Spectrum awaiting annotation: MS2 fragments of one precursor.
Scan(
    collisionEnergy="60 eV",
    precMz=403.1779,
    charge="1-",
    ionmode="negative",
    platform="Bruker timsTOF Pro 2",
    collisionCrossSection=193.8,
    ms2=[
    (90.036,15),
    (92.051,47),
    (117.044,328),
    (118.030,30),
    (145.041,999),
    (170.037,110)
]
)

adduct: [M-H]-
neutral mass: 404.1848
fragments: 170.037 C9H4N3O-; 145.041 C8H5N2O-; 117.044 C7H5N2-; 92.051 C6H6N-
formula: C23H24N4O3
smiles: CC1CC(C)CN(C(=O)c2ccccc2NC(=O)c2n[nH]c3ccccc3c2=O)C1
name: N-[2-(3,5-dimethylpiperidine-1-carbonyl)phenyl]-4-oxo-1,4-dihydrocinnoline-3-carboxamide
